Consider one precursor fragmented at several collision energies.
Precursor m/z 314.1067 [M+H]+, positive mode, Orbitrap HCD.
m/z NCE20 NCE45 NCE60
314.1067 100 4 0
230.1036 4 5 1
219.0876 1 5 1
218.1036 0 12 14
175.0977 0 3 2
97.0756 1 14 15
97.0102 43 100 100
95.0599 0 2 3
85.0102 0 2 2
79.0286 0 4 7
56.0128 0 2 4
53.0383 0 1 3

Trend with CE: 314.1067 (C15H16N5OS+) dominant early, 97.0102 (C5H5S+) dominant late.
Question: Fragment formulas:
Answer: 218.1036 C10H12N5O+, 97.0756 C5H9N2+, 97.0102 C5H5S+
Question: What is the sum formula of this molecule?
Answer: C15H15N5OS
Question: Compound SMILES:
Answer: Cc1cc(C)n(-c2ccc(C(=O)NCc3cccs3)nn2)n1
